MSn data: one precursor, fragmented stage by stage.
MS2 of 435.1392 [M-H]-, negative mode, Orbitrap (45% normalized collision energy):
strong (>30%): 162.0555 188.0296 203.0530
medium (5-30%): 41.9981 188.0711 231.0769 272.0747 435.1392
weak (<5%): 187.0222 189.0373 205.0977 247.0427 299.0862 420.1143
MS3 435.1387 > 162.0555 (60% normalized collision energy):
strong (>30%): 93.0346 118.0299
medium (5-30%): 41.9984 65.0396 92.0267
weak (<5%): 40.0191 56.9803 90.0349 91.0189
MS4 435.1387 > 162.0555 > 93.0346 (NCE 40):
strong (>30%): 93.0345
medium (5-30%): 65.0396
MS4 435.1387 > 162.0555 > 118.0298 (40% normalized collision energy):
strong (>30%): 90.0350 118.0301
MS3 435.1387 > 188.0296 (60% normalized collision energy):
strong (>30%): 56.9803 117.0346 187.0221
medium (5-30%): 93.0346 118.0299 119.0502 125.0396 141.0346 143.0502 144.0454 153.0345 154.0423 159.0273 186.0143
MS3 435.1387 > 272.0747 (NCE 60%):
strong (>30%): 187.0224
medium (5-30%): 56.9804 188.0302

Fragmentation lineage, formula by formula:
C24H23N2O4S- -(C15H15NO2S)-> C9H8NO2- -(C3H3NO)-> C6H5O-
C24H23N2O4S- -(C15H15NO2S)-> C9H8NO2- -(C2H4O)-> C7H4NO-
C24H23N2O4S- -(C13H15N2O3)-> C11H8OS-
C24H23N2O4S- -(C9H9NO2)-> C15H14NO2S-
formula	C24H24N2O4S
smiles	COc1ccc(-c2cc(C(=O)N3CCN(C(=O)c4cccc(O)c4)CC3)sc2C)cc1
